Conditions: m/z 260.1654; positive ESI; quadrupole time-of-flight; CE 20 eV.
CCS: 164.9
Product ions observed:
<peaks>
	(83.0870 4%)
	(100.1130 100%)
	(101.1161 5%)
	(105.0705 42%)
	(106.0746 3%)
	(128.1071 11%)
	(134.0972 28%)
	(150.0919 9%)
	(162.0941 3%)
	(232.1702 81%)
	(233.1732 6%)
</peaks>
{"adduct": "[M+H-H2O]+", "neutral_mass": "277.1678", "formula": "C16H23NO3", "precursor_ion": "C16H22NO2+", "smiles": "CCC(CC)(CNC(=O)Cc1ccc(C)cc1)C(=O)O"}
